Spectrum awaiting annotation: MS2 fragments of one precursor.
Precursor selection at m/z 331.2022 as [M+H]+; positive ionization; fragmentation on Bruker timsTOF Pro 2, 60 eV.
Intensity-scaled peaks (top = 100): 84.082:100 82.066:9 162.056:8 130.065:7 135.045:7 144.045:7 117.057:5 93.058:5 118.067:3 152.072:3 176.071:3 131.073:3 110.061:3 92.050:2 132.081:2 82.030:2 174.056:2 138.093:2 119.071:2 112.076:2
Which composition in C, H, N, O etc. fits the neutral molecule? C19H26N2O3. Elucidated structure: COC(=O)c1cccc(NC2CCN(C(=O)CC3CCC3)CC2)c1. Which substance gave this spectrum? methyl 3-{[1-(2-cyclobutylacetyl)piperidin-4-yl]amino}benzoate.
